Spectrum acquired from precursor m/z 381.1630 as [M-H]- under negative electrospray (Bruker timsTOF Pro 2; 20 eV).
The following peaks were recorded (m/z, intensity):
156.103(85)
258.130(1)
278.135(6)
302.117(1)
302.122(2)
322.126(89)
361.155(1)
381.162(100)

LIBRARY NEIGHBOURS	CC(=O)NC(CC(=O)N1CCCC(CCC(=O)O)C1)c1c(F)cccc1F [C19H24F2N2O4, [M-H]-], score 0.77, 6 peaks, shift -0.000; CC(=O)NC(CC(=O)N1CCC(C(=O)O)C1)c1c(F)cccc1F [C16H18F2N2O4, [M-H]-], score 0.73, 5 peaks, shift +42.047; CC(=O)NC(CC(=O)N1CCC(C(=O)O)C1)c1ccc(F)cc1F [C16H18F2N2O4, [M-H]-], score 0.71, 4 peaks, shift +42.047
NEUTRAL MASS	382.1704
FORMULA	C19H24F2N2O4
FRAGMENTS	322.126 C17H18F2NO3-, 156.103 C8H14NO2-
RDBE	8
SMILES	CC(=O)NC(CC(=O)N1CCCCC1CCC(=O)O)c1c(F)cccc1F
